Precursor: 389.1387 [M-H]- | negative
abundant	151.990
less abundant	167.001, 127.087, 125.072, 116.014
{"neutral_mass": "390.1459", "formula": "C19H23ClN4O3", "fragments": "151.990 C7H3ClNO-, 127.087 C6H11N2O-, 116.014 C7H2NO-", "smiles": "CN(CC(=O)NC1CC1)C(=O)C1CCN(c2noc3ccc(Cl)cc23)CC1", "instrument": "Orbitrap ID-X", "collision_energy": "60% (normalized)"}
